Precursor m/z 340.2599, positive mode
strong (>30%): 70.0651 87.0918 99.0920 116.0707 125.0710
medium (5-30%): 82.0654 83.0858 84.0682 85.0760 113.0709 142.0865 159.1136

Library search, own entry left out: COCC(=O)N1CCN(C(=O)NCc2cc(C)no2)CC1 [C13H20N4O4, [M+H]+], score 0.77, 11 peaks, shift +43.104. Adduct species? [M+H]+. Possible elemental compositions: C18H33N3O3 (+1.3 ppm), C16H35F2N3S (+1.9 ppm), C18H33F4N (-6.7 ppm), C13H31F2N7O (-9.4 ppm); 13 CHNOPSFCl formulas within 10 ppm. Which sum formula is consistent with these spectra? C18H33N3O3. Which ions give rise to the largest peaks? 159.1136 C7H15N2O2+, 125.0710 C6H9N2O+, 116.0707 C5H10NO2+, 99.0920 C5H11N2+, 87.0918 C4H11N2+, 85.0760 C4H9N2+, 84.0682 C4H8N2+, 70.0651 C4H8N+. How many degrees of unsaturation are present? 4. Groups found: amide; methoxy; urea; piperazine. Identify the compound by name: N-(4,4-diethylcyclohexyl)-4-(2-methoxyacetyl)piperazine-1-carboxamide. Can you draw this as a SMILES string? O=C(NC1CCC(CC)(CC)CC1)N1CCN(C(=O)COC)CC1. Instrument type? Bruker timsTOF Pro 2. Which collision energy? 60 eV. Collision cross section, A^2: 187.8.
